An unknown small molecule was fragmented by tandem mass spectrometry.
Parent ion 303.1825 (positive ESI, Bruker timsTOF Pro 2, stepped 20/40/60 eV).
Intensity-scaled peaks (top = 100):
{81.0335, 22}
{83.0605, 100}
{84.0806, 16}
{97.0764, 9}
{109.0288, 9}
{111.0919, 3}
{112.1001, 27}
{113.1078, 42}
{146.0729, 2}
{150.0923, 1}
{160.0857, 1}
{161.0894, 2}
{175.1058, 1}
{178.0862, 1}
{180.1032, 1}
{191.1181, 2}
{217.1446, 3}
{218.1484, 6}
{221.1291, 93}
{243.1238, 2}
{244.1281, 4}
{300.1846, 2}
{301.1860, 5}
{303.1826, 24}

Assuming [M+H]+, subtracting the adduct gives 303.1825 - 1.0073 = 302.1752 Da for the neutral.
Accurate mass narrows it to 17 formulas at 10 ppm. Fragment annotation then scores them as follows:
C13H23FN4O3 -0.6 ppm, 66%
C9H22N10S +0.9 ppm, 83%
C16H22N4O2 +3.1 ppm, 94%
C11H23ClN8 +6.0 ppm, 86%
C9H19FN10O +8.2 ppm, 94%
Tie-break: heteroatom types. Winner C16H22N4O2 (+3.1 ppm, RDBE 8); runner-up C9H19FN10O needs more element kinds.
Consistent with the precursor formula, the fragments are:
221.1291 C12H17N2O2+, loss of C4H6N2
113.1078 C6H13N2+, loss of C10H10N2O2
112.1001 C6H12N2+, loss of C10H11N2O2
111.0919 C6H11N2+, loss of C10H12N2O2
109.0288 C6H5O2+, loss of C10H18N4
97.0764 C5H9N2+, loss of C11H14N2O2
84.0806 C5H10N+, loss of C11H13N3O2
83.0605 C4H7N2+, loss of C12H16N2O2
81.0335 C5H5O+, loss of C11H18N4O
Annotation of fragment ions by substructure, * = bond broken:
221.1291 *C1CN(C(=O)Cc2ccoc2)CCN1CC
113.1078 *C1CN(*)CCN1CC
112.1001 *C1CN(*)CCN1CC
111.0919 *C1CN(*)CCN1CC
The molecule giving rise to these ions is CCN1CCN(C(=O)Cc2ccoc2)CC1c1nccn1C (C16H22N4O2).
